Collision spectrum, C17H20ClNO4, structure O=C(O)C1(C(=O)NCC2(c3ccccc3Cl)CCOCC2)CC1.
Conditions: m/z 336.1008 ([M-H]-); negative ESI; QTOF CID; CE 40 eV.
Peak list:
150.091 [100](C9H12NO-) 159.081 [84](C11H11O-) 84.046 [30](C4H6NO-) 226.124 [29](C15H16NO-) 180.102 [25](C10H14NO2-)
141.070 [19](C11H9-) 195.058 [18](C11H12ClO-) 184.113 [12](C13H14N-)
Ion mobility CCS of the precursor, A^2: 178.3
